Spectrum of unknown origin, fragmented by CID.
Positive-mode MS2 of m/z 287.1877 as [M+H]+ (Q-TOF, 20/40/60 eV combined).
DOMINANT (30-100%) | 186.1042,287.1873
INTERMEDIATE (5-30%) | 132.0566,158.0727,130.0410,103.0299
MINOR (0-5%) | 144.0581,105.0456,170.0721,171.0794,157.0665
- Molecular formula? C16H22N4O
- Name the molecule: 5-[4-(2-methylmorpholin-4-yl)piperidin-1-yl]pyridine-2-carbonitrile
- Structure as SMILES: CC1CN(C2CCN(c3ccc(C#N)nc3)CC2)CCO1
